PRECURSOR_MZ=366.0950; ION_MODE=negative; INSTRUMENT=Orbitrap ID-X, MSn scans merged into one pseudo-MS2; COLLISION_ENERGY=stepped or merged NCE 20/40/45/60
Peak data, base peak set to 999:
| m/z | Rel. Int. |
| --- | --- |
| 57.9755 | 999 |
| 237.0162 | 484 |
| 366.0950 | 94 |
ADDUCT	[M-H]-
FORMULA	C16H21N3O3S2
RDBE	8
GROUPS	amide; alcohol; thioether; thiophene; pyrimidine
SMILES	O=C(CCCSc1nc2sc3c(c2c(=O)[nH]1)CCCC3)NCCO
